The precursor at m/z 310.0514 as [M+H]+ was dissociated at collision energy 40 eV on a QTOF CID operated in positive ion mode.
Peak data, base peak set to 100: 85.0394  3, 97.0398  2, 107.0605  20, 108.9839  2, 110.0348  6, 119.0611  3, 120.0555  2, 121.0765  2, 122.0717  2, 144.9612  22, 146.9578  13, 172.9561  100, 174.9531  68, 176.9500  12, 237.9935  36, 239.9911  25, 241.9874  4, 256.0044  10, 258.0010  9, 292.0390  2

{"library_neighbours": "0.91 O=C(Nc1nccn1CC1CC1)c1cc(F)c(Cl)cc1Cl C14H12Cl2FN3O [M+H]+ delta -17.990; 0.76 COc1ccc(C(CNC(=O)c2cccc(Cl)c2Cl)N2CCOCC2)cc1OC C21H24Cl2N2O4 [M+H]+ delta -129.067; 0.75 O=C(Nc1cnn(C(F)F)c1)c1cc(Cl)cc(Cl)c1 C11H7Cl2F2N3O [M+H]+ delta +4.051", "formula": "C14H13Cl2N3O", "rdbe": "9", "name": "3,4-dichloro-N-[1-(cyclopropylmethyl)-1H-imidazol-2-yl]benzamide", "smiles": "O=C(Nc1nccn1CC1CC1)c1ccc(Cl)c(Cl)c1"}
